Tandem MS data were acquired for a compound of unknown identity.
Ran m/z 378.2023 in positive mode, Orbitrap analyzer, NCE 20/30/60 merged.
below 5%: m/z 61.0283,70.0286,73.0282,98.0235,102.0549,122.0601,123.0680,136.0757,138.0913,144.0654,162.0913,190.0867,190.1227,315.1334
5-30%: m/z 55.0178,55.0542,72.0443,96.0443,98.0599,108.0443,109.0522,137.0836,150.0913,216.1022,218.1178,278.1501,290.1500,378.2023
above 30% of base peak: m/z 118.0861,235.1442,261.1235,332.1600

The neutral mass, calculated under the [M+H]+ assumption, is 378.2023 - 1.0073 = 377.1950 Da.
We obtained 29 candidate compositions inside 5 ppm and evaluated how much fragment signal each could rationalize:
C19H27N3O5 -0.1 ppm, 100%
C13H28N7O4P +2.6 ppm, 96%
C12H24FN9O4 +4.0 ppm, 99%
With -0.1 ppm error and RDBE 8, C19H27N3O5 fits the fragments better than the alternatives.
Fragment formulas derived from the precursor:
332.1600 C17H22N3O4+, loss of ethanol (C2H6O)
278.1501 C14H20N3O3+, loss of C5H8O2
261.1235 C14H17N2O3+, loss of C5H11NO2
235.1442 C13H19N2O2+, loss of C6H9NO3
218.1178 C13H16NO2+, loss of C6H12N2O3
137.0836 C8H11NO+, loss of C11H17N2O4
118.0861 C5H12NO2+, loss of C14H16N2O3
98.0599 C5H8NO+, loss of C14H20N2O4
72.0443 C3H6NO+, loss of C16H22N2O4
Substructures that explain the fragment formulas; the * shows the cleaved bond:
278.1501 *NC(=O)NCC1CC(=O)N(c2ccc(OCC)cc2)C1
261.1235 *C(=O)NCC1CC(=O)N(c2ccc(OCC)cc2)C1
235.1442 *NCC1CC(=O)N(c2ccc(OCC)cc2)C1
218.1178 *CC1CC(=O)N(c2ccc(OCC)cc2)C1
Final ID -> CCOC(=O)CCNC(=O)NCC1CC(=O)N(c2ccc(OCC)cc2)C1 | C19H27N3O5
